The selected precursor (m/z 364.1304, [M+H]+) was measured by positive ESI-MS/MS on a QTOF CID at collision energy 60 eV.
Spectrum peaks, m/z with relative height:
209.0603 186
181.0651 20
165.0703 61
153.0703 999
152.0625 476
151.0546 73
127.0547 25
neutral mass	363.1219
formula	C20H17N3O4
groups	amide; benzene ring; morpholine; furan
smiles	Cc1c(C(=O)N2CCOCC2c2ncon2)oc2c1ccc1ccccc12
